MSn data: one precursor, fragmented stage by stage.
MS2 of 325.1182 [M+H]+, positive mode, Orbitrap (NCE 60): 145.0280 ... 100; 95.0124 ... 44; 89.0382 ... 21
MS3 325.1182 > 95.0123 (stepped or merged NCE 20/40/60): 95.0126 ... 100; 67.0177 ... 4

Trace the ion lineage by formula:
C18H17N2O4+ -(C13H14N2O2)-> C5H3O2+
Suggest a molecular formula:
C18H16N2O4
Write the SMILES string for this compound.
O=C(c1ccco1)N1CCN(C(=O)c2cc3ccccc3o2)CC1
